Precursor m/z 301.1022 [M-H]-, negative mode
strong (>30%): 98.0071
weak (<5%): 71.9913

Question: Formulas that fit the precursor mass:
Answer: C14H12F2N6 (+1.1 ppm), C16H18N2O2S (+1.9 ppm), C15H23ClO2S (-4.1 ppm), C11H18F4N2OS (+6.2 ppm); 48 CHNOPSFCl formulas within 10 ppm
Question: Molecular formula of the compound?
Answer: C16H18N2O2S
Question: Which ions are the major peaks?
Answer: 98.0071 C4H4NS-
Question: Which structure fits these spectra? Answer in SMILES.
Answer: Cc1nscc1C(=O)NCC1CCOC1c1ccccc1
Question: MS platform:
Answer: Bruker timsTOF Pro 2
Question: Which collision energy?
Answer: 40 eV
Question: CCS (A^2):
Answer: 172.8
